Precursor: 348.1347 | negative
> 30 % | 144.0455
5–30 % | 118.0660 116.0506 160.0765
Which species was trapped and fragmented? [M-H]-. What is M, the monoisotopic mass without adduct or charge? 349.1426. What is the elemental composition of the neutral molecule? C20H19N3O3. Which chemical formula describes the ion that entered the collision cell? C20H18N3O3-. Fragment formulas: 160.0765 C10H10NO-, 144.0455 C9H6NO-, 118.0660 C8H8N-, 116.0506 C8H6N-. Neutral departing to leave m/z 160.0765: C10H8N2O2. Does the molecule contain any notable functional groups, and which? amide; benzene ring; pyridine. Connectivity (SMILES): O=C(NC(C)c1cccc(NC(C)=O)c1)c1cc2ccccc2c(=O)[nH]1. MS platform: Bruker timsTOF Pro 2. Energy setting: 60 eV. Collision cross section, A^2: 181.9.
